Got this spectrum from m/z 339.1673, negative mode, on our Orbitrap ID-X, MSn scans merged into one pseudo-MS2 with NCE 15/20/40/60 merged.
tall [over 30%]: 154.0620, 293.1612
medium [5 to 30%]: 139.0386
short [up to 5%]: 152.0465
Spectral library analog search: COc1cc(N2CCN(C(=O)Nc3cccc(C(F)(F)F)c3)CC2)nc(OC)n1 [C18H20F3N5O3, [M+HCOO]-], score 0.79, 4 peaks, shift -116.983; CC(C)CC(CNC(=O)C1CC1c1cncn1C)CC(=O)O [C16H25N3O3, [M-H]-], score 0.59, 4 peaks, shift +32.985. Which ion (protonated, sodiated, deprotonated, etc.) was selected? [M+HCOO]-. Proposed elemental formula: C14H22N4O3. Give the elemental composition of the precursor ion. C15H23N4O5-. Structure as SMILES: COC(=O)c1cc(NC(=O)NCC2(C(C)C)CC2)n(C)n1.
